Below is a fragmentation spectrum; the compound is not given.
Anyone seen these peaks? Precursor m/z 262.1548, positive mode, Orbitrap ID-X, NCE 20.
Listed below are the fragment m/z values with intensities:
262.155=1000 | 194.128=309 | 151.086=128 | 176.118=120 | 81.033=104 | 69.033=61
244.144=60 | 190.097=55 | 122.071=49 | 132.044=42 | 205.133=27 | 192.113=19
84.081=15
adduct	[M+H]+
fragments	194.128 C10H16N3O+, 176.118 C10H14N3+, 151.086 C8H11N2O+
formula	C14H19N3O2
groups	amide; alcohol; pyridine; piperidine
smiles	C1CN(c2ncccc2NC(=O)C2CC2)CCC1O
